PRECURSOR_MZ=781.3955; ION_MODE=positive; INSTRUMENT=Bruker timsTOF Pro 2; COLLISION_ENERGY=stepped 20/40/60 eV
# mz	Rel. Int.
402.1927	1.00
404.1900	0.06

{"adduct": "[2M+Na]+", "formula": "C20H30ClN3O2"}
